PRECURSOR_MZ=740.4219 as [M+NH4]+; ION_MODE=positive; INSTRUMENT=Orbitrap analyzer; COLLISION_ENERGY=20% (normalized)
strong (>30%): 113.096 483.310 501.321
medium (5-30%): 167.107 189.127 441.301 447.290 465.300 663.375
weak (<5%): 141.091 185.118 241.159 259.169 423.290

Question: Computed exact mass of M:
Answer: 722.3877
Question: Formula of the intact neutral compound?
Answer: C38H58O13
Question: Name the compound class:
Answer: Lipids and lipid-like molecules > Steroids and steroid derivatives > Steroidal glycosides
Question: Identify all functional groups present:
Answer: ester; ketone; alcohol; glycoside; steroid-type tetracycle
Question: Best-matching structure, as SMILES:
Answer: CC(=O)OC(C)(C)CCC(=O)C(C)(O)C1C(O)CC2(C)C3CC=C4C(CC(OC5OC(CO)C(O)C(O)C5O)C(=O)C4(C)C)C3(C)C(=O)CC12C
Question: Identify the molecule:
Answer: Arvenin II
